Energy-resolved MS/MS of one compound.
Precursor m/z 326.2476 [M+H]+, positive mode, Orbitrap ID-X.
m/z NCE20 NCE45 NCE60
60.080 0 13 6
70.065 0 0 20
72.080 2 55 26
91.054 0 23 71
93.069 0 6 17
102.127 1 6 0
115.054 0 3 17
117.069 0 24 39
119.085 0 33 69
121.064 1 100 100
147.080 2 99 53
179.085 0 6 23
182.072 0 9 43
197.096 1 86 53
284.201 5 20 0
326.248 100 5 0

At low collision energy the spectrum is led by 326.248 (C22H32NO+); at high energy, 121.064 (C8H9O+) takes over.
fragments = 284.201 C19H26NO+; 197.096 C14H13O+; 182.072 C13H10O+; 179.085 C14H11+; 147.080 C10H11O+; 121.064 C8H9O+; 119.085 C9H11+; 117.069 C9H9+
formula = C22H31NO
class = Benzene and substituted derivatives / Diphenylmethanes
smiles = Cc1ccc(O)c(C(CCN(C(C)C)C(C)C)c2ccccc2)c1
name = tolterodine
